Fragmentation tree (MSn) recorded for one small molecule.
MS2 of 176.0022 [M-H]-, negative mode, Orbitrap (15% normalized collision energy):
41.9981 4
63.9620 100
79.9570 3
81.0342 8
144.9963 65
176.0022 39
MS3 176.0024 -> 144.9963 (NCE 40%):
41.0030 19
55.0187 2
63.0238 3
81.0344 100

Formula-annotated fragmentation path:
C5H6NO4S- -(HNO)-> C5H5O3S-
Formula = C5H7NO4S
Smiles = Cc1ccc(S(=O)(=O)NO)o1
Name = Cimlanod
